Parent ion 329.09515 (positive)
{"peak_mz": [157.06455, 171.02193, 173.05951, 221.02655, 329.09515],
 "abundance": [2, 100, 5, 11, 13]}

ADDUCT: [M+H]+
FORMULA: C17H16N2O3S
NAME: 4-methoxy-N-[(pyridin-2-yl)methyl]naphthalene-1-sulfonamide
SMILES: COc1ccc(S(=O)(=O)NCc2ccccn2)c2ccccc12
INSTRUMENT: Orbitrap ID-X
COLLISION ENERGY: NCE 20%
